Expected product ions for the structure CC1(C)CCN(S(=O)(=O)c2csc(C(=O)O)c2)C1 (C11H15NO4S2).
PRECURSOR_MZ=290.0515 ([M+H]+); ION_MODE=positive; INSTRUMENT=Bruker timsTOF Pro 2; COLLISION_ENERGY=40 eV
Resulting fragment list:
strong (>30%): 98.0980 [C6H12N+] 124.0879 126.9857 [C5H3O2S+] 190.9475 [C5H3O4S2+]
medium (5-30%): 76.9509 82.9953 [C4H3S+] 84.0807 [C5H10N+] 98.9931 142.9799 192.9436
CCS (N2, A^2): 162.1
